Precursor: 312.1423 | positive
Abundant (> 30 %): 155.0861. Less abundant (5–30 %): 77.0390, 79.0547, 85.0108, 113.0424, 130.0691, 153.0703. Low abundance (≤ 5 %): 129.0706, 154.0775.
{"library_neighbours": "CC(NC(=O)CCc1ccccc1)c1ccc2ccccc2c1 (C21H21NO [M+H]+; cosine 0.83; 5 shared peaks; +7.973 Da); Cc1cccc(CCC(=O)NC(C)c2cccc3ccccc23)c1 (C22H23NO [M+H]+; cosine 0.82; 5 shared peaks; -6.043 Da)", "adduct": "[M+H-H2O]+", "candidate_formulas": "C19H23NO2S (+1.9 ppm), C9H24FN7OS2 (-3.6 ppm), C15H23NO7 (-5.7 ppm); 45 CHNOPSFCl formulas within 10 ppm", "formula": "C19H23NO2S", "fragments": "155.0861 C12H11+; 113.0424 C6H9S+; 79.0547 C6H7+", "name": "N-[(4-hydroxythian-4-yl)methyl]-2-(naphthalen-2-yl)propanamide", "smiles": "CC(C(=O)NCC1(O)CCSCC1)c1ccc2ccccc2c1", "instrument": "Bruker timsTOF Pro 2", "collision_energy": "40 eV", "ccs": "179.3"}
